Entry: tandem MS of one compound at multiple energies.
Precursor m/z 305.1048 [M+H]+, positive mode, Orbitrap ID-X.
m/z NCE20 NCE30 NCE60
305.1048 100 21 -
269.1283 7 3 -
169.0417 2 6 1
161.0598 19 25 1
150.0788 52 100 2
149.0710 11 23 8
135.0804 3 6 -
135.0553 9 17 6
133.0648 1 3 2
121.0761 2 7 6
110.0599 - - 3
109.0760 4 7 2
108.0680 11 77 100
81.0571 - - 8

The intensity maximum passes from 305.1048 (C16H18ClN2O2+) at low energy to 108.0680 (C6H8N2+) at high energy.
FRAGMENTS: 161.0598 C10H9O2+, 150.0788 C8H10N2O+, 149.0710 C8H9N2O+, 135.0553 C7H7N2O+, 108.0680 C6H8N2+
FORMULA: C16H17ClN2O2
SMILES: Cc1cc(C)c(OCC(=O)Nc2cccc(C)n2)c(Cl)c1
